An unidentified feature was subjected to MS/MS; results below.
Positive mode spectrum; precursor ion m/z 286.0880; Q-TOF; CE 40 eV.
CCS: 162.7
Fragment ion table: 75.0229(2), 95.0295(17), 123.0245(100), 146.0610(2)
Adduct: [M+H]+
Neutral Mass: 285.0801
Fragments: 123.0245 C7H4FO+, 95.0295 C6H4F+
Formula: C16H12FNO3
Rdbe: 11
Smiles: O=C(O)c1ccc2c(c1)CCN2C(=O)c1ccccc1F
Name: 1-(2-fluorobenzoyl)-2,3-dihydro-1H-indole-5-carboxylic acid
